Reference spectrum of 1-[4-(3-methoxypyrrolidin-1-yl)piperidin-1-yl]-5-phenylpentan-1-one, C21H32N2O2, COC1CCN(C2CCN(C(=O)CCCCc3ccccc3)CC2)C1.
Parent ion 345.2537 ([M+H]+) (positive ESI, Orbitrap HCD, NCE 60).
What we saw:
[42.0337, 4] (C2H4N+)
[55.0539, 19] (C4H7+)
[56.0492, 28] (C3H6N+)
[70.0648, 12] (C4H8N+)
[82.0647, 3] (C5H8N+)
[84.0804, 100] (C5H10N+)
[91.0539, 24] (C7H7+)
[102.0910, 11] (C5H12NO+)
[110.0961, 9] (C7H12N+)
[114.0910, 7] (C6H12NO+)
[117.0695, 35] (C9H9+)
[161.0959, 6] (C11H13O+)
